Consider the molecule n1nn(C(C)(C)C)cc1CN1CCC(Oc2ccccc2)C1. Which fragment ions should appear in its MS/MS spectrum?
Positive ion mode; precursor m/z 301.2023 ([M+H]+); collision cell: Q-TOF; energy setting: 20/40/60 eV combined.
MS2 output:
[
(70.0656, 6%)
(79.0548, 4%)
(80.0499, 6%)
(82.0404, 7%)
(82.0656, 12%)
(83.0624, 55%)
(94.0656, 13%)
(96.0811, 4%)
(106.0656, 16%)
(110.0971, 5%)
(123.0921, 53%)
(124.0997, 70%)
(151.0984, 5%)
(176.1074, 65%)
(180.1626, 15%)
(217.1338, 36%)
(245.1399, 100%)
(273.1967, 6%)
(301.2027, 94%)
]
CCS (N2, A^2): 179.9
